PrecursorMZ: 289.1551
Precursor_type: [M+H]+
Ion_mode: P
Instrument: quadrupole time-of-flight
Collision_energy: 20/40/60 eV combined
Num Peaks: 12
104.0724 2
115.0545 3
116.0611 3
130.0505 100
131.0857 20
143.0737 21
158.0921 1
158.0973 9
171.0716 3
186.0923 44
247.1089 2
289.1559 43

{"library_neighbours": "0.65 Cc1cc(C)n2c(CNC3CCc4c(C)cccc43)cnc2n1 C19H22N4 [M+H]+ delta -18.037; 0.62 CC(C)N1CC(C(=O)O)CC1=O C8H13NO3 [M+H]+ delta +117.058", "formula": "C16H20N2O3", "groups": "amide; alcohol; benzene ring; indole; pyrrolidine", "smiles": "CC(C)c1ccc2cc(C(=O)N3CC(O)C(O)C3)[nH]c2c1"}
